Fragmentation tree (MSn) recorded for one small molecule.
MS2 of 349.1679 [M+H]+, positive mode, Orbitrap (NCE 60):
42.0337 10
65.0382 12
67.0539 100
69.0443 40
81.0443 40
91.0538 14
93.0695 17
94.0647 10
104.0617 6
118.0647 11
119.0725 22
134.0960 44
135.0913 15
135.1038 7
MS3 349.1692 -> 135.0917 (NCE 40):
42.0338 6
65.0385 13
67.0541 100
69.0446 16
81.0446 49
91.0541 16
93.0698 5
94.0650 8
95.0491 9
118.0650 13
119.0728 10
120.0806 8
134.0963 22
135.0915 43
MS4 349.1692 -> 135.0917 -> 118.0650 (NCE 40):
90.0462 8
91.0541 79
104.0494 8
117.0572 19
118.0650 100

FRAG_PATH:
C17H25N4O2S+ -(C9H14N2O2S)-> C8H11N2+ -(H3N)-> C8H8N+
Elemental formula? C17H24N4O2S. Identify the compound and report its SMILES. Cc1ccc(S(=O)(=O)NC2CC(Cn3cccn3)C2)cc1N(C)C.
